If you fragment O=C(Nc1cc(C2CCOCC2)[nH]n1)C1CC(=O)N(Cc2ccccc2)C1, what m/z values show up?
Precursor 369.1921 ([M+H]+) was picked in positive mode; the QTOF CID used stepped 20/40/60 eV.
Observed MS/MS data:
91.0546	100	C7H7+
120.0812	10	C8H10N+
150.1028	4	C8H12N3+
168.1132	11	C8H14N3O+
174.1018	3	C10H12N3+
186.1029	9	C11H12N3+
192.0771	2	C9H10N3O2+
204.1135	13	C11H14N3O+
220.1084	6	C11H14N3O2+
222.1240	6	C11H16N3O2+
232.1084	10	C12H14N3O2+
250.1189	89	C12H16N3O3+
340.1661	2	C19H22N3O3+
369.1928	56	C20H25N4O3+
CCS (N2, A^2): 190.5
